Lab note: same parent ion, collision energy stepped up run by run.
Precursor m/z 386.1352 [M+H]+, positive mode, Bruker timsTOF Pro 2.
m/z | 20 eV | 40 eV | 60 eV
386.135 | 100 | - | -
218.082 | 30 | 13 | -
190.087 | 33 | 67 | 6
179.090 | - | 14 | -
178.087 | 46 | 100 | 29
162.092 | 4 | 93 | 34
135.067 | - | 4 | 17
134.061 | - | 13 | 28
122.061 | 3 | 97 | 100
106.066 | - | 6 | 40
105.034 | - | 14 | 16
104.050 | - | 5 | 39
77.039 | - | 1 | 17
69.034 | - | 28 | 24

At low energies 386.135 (C19H20N3O6+) dominates the spectrum; 122.061 (C7H8NO+) does so at high energies.
Formula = C19H19N3O6
Smiles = c1cc([N+](=O)[O-])cc(NC(=O)COc2cccc(N3CCCC3=O)c2)c1OC
